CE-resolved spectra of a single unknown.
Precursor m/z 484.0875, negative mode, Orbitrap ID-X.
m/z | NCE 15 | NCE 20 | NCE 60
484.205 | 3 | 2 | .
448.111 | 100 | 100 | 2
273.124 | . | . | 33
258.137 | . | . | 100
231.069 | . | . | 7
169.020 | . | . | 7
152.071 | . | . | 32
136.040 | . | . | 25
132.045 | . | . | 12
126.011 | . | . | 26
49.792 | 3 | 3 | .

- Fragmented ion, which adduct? [M+Cl]-
- Determine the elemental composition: C21H24ClN3O4S
- Proposed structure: CCC1CC(C(=O)Nc2ccc(C)c(S(=O)(=O)Nc3ccc(Cl)cc3)c2)CC(=O)N1
